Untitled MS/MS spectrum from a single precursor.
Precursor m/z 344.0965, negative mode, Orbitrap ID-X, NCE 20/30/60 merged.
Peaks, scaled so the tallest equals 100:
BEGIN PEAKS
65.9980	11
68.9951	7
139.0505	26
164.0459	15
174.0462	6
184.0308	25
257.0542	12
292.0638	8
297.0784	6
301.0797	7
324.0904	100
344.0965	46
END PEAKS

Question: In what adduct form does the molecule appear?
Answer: [M-H]-
Question: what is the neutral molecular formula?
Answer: C16H13F2N5O2
Question: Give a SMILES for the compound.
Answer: n1(-c2cc(Nc3c(F)cccc3F)ncn2)ncc(C(=O)OC)c1C
